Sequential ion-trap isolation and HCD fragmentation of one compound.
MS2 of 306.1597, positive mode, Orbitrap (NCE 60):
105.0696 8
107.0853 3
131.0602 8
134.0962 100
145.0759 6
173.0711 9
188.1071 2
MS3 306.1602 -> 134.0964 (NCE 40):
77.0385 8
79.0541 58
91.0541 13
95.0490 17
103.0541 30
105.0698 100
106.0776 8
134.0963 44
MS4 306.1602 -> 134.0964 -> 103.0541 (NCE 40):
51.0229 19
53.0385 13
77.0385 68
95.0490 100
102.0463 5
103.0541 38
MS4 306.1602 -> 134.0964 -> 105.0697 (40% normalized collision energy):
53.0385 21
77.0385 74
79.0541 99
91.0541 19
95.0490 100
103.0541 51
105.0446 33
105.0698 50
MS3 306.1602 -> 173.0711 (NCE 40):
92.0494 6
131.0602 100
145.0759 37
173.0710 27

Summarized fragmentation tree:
C19H20N3O+ -(C10H8N2O)-> C9H12N+ -(CH5N)-> C8H7+
C19H20N3O+ -(C10H8N2O)-> C9H12N+ -(CH3N)-> C8H9+
C19H20N3O+ -(C9H11N)-> C10H9N2O+
Adduct	[M+H]+
Formula	C19H19N3O
Smiles	Cc1cccc(N2CC(c3nc4ccccc4[nH]3)CC2=O)c1C
